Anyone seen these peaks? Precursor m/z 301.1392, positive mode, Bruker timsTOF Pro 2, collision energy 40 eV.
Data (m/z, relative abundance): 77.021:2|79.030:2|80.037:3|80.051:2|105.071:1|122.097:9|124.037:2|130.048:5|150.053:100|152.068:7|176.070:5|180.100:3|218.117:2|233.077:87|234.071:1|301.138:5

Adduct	[M+H]+
Neutral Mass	300.1310
Fragments	233.077 C7H8F3N6+, 152.068 C6H9F3N+, 150.053 C6H7F3N+, 130.048 C6H6F2N+
Formula	C12H15F3N6
Rdbe	7
Groups	aniline nitrogen; trifluoromethyl
Smiles	n1nnn2nc(N(CCC(F)(F)F)C3CCCC3)ccc12
